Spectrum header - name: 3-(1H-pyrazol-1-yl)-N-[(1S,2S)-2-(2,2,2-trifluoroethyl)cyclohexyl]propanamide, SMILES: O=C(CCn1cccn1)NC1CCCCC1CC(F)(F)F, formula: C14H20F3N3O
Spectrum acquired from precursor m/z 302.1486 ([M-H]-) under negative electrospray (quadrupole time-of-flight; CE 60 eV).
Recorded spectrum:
m/z 相対強度 帰属
67.0295 100.0 C3H3N2-
138.0725 19.7 C8H9FN-
67.0338 19.0
92.0495 14.0 C6H6N-
140.0903 9.7
110.0411 8.6
140.0553 2.8
